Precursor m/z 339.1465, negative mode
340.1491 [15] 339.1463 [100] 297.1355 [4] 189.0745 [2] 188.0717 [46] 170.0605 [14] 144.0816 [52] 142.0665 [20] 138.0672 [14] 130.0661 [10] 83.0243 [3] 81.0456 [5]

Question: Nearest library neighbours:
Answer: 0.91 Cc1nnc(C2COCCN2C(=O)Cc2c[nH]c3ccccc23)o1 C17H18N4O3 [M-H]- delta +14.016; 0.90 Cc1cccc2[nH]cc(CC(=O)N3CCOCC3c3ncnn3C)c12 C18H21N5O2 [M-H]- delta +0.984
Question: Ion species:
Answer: [M-H]-
Question: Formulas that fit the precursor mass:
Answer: C18H20N4O3 (+0.7 ppm), C10H21FN6O6 (+9.2 ppm), C15H24N4O3S (-9.2 ppm); 51 CHNOPSFCl formulas within 10 ppm
Question: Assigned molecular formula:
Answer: C18H20N4O3
Question: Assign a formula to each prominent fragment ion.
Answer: 170.0605 C11H8NO-; 144.0816 C10H10N-; 142.0665 C10H8N-; 138.0672 C6H8N3O-; 130.0661 C9H8N-
Question: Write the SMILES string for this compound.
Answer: Cc1nnc(C2COCCN2C(=O)Cc2c[nH]c3c(C)cccc23)o1
Question: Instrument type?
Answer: Bruker timsTOF Pro 2
Question: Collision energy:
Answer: 20/40/60 eV combined
Question: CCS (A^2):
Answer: 178.1
